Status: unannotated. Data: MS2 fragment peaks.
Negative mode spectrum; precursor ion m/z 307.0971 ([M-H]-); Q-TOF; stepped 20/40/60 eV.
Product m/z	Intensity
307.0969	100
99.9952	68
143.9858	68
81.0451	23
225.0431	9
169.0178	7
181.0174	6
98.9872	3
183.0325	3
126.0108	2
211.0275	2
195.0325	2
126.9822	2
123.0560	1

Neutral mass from [M-H]-: 307.0971 + 1.0073 = 308.1044 Da.
How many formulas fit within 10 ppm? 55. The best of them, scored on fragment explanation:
C14H17ClN4O2 +1.2 ppm, 100%
C13H17N4O3P +1.8 ppm, 100%
C10H18FN4O4P -1.9 ppm, 93%
C9H18Cl2N8 +4.0 ppm, 99%
C14H17ClN4O2 or C13H17N4O3P? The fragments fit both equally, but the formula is C14H17ClN4O2 (+1.2 ppm, RDBE 8).
Breaking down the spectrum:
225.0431 C10H10ClN2O2-, loss of C4H6N2
181.0174 C8H6ClN2O-, loss of C6H10N2O
169.0178 C7H6ClN2O-, loss of C7H10N2O
99.9952 C4H3ClN-, loss of C10H13N3O2
81.0451 C4H5N2-, loss of C10H11ClN2O2
In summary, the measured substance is Cc1cnn(CC2CN(C(=O)c3cc(Cl)c[nH]3)CCO2)c1, of composition C14H17ClN4O2.
